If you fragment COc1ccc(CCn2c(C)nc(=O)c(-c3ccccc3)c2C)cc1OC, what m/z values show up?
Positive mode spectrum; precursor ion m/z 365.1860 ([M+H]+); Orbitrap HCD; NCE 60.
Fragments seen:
pico 79.054 intens. 211 = C6H7+
pico 105.069 intens. 315 = C8H9+
pico 133.064 intens. 224 = C9H9O+
pico 150.067 intens. 999 = C9H10O2+
pico 165.091 intens. 853 = C10H13O2+
